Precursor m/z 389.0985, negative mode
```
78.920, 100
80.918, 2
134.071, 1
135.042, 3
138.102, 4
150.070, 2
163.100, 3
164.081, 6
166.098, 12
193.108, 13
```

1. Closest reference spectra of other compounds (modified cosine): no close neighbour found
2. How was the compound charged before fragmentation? [M-H]-
3. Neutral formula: C18H23BrN4O
4. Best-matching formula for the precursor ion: C18H22BrN4O-
5. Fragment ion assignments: 193.108 C9H13N4O-; 166.098 C8H12N3O-; 164.081 C8H10N3O-; 138.102 C7H12N3-; 78.920 Br-
6. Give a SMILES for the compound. CCCc1cc(NC(=O)N2CC(Cc3ccccc3Br)C2)n(C)n1
7. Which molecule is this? 3-[(2-bromophenyl)methyl]-N-(1-methyl-3-propyl-1H-pyrazol-5-yl)azetidine-1-carboxamide
8. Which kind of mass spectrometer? Bruker timsTOF Pro 2
9. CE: 40 eV
10. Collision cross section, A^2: 199.2
